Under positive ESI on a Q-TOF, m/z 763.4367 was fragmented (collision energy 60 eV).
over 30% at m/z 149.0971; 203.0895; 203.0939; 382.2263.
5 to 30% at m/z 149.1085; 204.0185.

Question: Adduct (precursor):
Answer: [2M+H]+
Question: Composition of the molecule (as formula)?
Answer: C21H27N5O2
Question: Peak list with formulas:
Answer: 203.0939 C10H11N4O+; 149.0971 C10H13O+
Question: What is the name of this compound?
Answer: N-[(4-methoxy-3,5-dimethylphenyl)methyl]-N,1',3',5'-tetramethyl-1H,1'H-[3,4'-bipyrazole]-5-carboxamide
Question: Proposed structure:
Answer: COc1c(C)cc(CN(C)C(=O)c2cc(-c3c(C)nn(C)c3C)n[nH]2)cc1C
